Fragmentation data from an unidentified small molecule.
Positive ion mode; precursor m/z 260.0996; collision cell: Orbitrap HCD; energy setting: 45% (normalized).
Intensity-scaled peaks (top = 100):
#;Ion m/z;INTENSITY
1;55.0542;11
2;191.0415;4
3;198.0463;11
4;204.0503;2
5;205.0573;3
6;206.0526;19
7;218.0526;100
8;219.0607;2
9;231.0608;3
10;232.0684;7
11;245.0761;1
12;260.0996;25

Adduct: [M+H]+
Neutral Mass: 259.0921
Formula: C14H11F2N3
Smiles: N#Cc1cnc2c(F)cc(F)cc2c1N1CCCC1
